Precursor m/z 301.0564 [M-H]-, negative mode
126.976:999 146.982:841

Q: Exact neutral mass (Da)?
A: 302.0634
Q: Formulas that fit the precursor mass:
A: C14H11FN4OS (-0.3 ppm), C13H13ClF2N2O2 (+1.0 ppm), C11H12F2N4O2S (-4.1 ppm), C9H15FO10 (-4.1 ppm), C10H19FO5S2 (-7.0 ppm); 55 CHNOPSFCl formulas within 10 ppm
Q: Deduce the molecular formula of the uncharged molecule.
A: C13H13ClF2N2O2
Q: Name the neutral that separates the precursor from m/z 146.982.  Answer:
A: C7H10N2O2
Q: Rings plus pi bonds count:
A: 7
Q: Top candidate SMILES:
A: O=C1CCCC(CNC(=O)c2cc(F)c(Cl)cc2F)N1
Q: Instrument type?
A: Bruker timsTOF Pro 2
Q: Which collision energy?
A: 40 eV
Q: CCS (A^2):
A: 167.9
